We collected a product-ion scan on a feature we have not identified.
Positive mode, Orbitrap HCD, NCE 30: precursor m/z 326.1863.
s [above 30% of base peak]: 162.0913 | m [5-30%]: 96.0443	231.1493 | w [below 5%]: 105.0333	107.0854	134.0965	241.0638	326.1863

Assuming [M+H]+, what neutral mass results? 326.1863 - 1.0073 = 325.1790 Da.
Searched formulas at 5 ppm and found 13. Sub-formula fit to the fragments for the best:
C19H23N3O2 0.0 ppm, 99%
C9H21F2N9O2 +1.2 ppm, 97%
C16H24FN3O3 -3.5 ppm, 99%
C12H20FN9O +4.7 ppm, 99%
Coverage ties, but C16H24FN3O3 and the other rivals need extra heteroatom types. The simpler C19H23N3O2 is right (0.0 ppm; RDBE 10).
Fragments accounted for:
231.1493 C14H19N2O+, loss of C5H5NO
162.0913 C10H12NO+, loss of C9H12N2O
96.0443 C5H6NO+, loss of C14H18N2O
Fragments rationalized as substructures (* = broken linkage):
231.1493 *C1CCN(C(=O)c2ccc(C(C)C)nc2C)C1
162.0913 *C(=O)c1ccc(C(C)C)nc1C
96.0443 *Oc1ccccn1
Structure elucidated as Cc1nc(C(C)C)ccc1C(=O)N1CCC(Oc2ccccn2)C1; its formula is C19H23N3O2.
